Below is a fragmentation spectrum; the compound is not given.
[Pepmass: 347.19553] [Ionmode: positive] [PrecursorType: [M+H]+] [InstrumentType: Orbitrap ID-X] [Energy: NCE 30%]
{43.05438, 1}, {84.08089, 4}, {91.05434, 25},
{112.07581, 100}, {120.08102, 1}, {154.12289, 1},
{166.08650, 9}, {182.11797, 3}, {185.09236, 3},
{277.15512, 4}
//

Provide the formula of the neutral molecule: C19H26N2O4
SMILES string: CC(C)C(=O)N1CCC(C(=O)N(CC(=O)O)Cc2ccccc2)CC1
